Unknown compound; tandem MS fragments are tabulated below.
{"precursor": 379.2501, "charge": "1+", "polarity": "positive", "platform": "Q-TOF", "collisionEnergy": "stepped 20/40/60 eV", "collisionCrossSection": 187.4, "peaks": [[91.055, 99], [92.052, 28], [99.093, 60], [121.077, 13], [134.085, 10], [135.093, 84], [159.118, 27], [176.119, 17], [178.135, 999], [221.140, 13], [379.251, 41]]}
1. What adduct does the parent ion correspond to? [M+H]+
2. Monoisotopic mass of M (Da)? 378.2420
3. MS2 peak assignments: 178.135 C10H16N3+, 135.093 C8H11N2+, 99.093 C5H11N2+, 91.055 C7H7+
4. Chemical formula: C23H30N4O
5. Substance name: N-[cyclopentyl(phenyl)methyl]-4-[(pyridin-2-yl)methyl]piperazine-1-carboxamide
6. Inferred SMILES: O=C(NC(c1ccccc1)C1CCCC1)N1CCN(Cc2ccccn2)CC1
